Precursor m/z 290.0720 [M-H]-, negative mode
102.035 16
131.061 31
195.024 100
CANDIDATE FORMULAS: C12H19ClNO3P (+0.6 ppm), C12H10F5N3 (-0.7 ppm), C12H13N5O2S (+1.0 ppm); 41 CHNOPSFCl formulas within 10 ppm
FORMULA: C12H13N5O2S
SMILES: c1(C)n[nH]c(CN(C)S(=O)(=O)c2cccc(C#N)c2)n1
INSTRUMENT: Bruker timsTOF Pro 2
COLLISION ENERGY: stepped 20/40/60 eV
CCS: 160.1
